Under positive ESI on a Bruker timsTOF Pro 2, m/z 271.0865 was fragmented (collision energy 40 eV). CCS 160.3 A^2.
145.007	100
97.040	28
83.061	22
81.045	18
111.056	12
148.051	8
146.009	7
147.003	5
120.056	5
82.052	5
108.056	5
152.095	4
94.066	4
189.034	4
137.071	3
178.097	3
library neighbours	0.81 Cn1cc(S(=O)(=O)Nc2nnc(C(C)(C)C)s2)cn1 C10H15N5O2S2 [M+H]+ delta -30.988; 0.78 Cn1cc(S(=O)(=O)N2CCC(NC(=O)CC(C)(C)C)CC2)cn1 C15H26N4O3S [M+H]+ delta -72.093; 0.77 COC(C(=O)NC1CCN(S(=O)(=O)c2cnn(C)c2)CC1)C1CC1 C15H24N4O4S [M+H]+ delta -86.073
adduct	[M+H]+
formula	C10H14N4O3S
precursor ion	C10H15N4O3S+
fragments	145.007 C4H5N2O2S+, 83.061 C4H7N2+, 81.045 C4H5N2+
smiles	CC(C)c1cc(NS(=O)(=O)c2cnn(C)c2)no1
